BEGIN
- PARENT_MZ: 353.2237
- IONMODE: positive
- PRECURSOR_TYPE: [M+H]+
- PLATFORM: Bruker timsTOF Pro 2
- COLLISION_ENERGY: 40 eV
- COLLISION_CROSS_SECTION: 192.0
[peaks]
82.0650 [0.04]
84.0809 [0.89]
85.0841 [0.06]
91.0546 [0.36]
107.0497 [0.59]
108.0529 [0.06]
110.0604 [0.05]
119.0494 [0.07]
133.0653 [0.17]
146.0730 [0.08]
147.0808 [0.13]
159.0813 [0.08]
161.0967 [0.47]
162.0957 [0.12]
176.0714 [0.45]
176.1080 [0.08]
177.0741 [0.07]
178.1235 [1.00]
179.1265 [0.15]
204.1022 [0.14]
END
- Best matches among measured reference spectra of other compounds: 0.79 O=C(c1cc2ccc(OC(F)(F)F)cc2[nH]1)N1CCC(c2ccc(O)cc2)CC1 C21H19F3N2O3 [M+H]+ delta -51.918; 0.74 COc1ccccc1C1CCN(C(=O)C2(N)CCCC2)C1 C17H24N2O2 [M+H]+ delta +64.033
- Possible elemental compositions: C14H30ClFN6O (+3.0 ppm), C22H28N2O2 (+3.8 ppm), C17H29ClN6 (+6.2 ppm), C15H33FN4S2 (+9.5 ppm); 29 CHNOPSFCl formulas within 10 ppm
- Top-ranked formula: C22H28N2O2
- Annotate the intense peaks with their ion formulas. 204.1022 C12H14NO2+, 178.1235 C11H16NO+, 176.0714 C10H10NO2+, 161.0967 C11H13O+, 133.0653 C9H9O+, 107.0497 C7H7O+, 91.0546 C7H7+, 84.0809 C5H10N+
- Is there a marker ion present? 91.0546 = benzyl/tropylium; 84.0809 = tetrahydropyridinium (piperidine type)
- Rings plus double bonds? 10
- Connectivity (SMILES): CC(CCc1ccccc1)NC(=O)N1CCC(c2ccc(O)cc2)CC1
